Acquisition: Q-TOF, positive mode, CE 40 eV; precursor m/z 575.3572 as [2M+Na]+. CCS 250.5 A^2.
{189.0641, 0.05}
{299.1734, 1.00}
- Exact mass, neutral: 276.1838
- Which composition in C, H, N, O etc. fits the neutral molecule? C16H24N2O2
- Annotate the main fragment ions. 299.1734 C16H24N2NaO2+; 189.0641 C8H10N2NaO2+
- Canonical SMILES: CCc1nc(C(=O)N2CC3(CCC3)C2C(C)C)c(C)o1
- What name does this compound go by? 2-(2-ethyl-5-methyl-1,3-oxazole-4-carbonyl)-1-(propan-2-yl)-2-azaspiro[3.3]heptane
